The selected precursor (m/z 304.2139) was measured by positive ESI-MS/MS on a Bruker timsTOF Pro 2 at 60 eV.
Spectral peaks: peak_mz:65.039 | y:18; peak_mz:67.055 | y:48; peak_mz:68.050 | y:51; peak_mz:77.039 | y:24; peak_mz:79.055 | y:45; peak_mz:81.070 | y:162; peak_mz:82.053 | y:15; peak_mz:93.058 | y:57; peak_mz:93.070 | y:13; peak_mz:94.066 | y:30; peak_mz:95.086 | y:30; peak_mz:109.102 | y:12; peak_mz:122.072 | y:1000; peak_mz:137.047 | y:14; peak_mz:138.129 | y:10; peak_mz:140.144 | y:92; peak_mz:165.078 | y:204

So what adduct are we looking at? [M+H]+
Neutral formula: C16H25N5O
Can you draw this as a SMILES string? O=C(NCc1nnc2n1CCC2)N1CCC2CCCCC2C1
